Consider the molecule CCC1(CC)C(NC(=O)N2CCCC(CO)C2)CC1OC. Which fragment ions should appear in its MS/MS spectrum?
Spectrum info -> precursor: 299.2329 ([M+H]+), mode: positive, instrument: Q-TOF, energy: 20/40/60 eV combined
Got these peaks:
STRONG, 30-100%: 116.107 [C6H14NO+] / 299.233 [C16H31N2O3+] / 142.087 [C7H12NO2+]
MEDIUM, 5-30%: 98.097 [C6H12N+] / 81.070 [C6H9+] / 88.039 / 79.054 [C6H7+] / 109.101 [C8H13+]
WEAK, 0-5%: 126.128 [C8H16N+] / 67.054 [C5H7+] / 70.065 [C4H8N+]
